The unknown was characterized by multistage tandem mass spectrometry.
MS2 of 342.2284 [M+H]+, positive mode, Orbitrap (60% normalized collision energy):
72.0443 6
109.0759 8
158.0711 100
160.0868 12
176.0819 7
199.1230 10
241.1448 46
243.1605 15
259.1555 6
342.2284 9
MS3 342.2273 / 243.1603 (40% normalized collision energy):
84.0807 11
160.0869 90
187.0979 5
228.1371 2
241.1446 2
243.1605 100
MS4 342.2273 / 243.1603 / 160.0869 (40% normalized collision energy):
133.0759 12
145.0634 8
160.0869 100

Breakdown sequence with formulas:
C19H28N5O+, minus C5H9NO gives C14H19N4+, minus C5H9N gives C9H10N3+
{"formula": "C19H27N5O", "smiles": "CCN(CC)C(=O)c1nc(N2CCCCC2)c2c(C)cc(C)nc2n1", "name": "N,N-DIETHYL-5,7-DIMETHYL-4-(PIPERIDIN-1-YL)PYRIDO[2,3-D]PYRIMIDINE-2-CARBOXAMIDE"}
